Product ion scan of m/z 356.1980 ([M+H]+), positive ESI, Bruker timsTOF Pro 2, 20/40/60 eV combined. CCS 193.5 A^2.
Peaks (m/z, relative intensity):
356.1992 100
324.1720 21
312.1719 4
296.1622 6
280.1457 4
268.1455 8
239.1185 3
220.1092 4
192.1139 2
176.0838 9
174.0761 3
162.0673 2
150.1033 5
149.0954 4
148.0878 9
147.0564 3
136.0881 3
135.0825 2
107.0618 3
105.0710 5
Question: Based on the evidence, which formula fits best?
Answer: C20H25N3O3
Question: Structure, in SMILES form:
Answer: COCc1cccc(CC(=O)Nc2ccc(N3CCOCC3)nc2C)c1
